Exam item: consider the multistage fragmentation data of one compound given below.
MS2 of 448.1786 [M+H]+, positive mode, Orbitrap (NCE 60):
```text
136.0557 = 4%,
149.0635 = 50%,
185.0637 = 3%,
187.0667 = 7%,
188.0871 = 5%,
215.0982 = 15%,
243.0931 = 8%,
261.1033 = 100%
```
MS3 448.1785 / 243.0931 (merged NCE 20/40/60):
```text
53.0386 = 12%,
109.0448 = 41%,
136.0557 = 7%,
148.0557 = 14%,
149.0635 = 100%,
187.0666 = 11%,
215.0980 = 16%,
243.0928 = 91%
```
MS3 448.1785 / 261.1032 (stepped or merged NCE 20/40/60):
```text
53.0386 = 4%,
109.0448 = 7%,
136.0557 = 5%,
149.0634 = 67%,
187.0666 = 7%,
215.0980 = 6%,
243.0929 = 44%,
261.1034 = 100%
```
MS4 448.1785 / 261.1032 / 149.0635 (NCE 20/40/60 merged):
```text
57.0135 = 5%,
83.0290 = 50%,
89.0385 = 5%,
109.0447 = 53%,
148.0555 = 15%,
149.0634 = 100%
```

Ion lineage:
C24H23FN5O3+, minus C10H11N3O2 gives C14H12FN2O+
Question: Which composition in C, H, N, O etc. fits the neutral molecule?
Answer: C24H22FN5O3
Question: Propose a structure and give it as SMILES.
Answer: c1ccc(NC(=O)c2nn(-c3ccc(C)cc3F)c3c2CCC3)cc1C1(C)NC(=O)NC1=O
